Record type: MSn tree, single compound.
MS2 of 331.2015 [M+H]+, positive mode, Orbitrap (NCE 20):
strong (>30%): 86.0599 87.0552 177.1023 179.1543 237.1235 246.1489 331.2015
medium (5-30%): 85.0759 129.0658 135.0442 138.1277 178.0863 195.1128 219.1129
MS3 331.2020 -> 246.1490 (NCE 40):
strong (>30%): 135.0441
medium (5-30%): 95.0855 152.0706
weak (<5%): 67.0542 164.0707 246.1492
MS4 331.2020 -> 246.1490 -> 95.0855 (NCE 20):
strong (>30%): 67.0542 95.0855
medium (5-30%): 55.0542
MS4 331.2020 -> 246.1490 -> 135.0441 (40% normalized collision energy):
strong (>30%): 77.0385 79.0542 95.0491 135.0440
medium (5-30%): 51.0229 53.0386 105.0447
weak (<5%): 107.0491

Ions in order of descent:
C19H27N2O3+ -(C4H7NO)-> C15H20NO2+ -(C8H9NO2)-> C7H11+
C19H27N2O3+ -(C4H7NO)-> C15H20NO2+ -(C7H13N)-> C8H7O2+
- So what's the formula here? C19H26N2O3
- Resolved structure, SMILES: C12(CCCCC1)CN(C(=O)c1occ3c1CCC3)CCN2C(C)=O
